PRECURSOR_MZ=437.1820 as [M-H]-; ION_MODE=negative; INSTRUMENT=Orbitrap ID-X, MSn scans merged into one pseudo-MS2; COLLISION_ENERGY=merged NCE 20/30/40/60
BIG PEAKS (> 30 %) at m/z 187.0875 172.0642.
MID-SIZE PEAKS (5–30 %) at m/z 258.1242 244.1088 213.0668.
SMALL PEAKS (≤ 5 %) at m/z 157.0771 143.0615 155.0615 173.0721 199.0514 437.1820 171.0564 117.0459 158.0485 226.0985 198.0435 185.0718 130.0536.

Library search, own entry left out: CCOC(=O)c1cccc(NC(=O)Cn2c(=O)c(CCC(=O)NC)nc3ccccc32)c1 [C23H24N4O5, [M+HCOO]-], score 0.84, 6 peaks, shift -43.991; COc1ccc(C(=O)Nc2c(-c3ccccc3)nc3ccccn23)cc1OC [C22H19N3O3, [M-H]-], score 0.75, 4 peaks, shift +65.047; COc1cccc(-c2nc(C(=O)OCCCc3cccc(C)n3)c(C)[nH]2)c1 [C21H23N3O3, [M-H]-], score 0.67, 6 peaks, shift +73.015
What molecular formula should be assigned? C23H26N4O5
Structure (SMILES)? C(C(=O)Nc1cc(OC)cc(OC)c1)n1c(=O)c(CCC(=O)NCC)nc2ccccc21
Identify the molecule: 3-(4-{[(3,5-DIMETHOXYPHENYL)CARBAMOYL]METHYL}-3-OXO-3,4-DIHYDROQUINOXALIN-2-YL)-N-ETHYLPROPANAMIDE
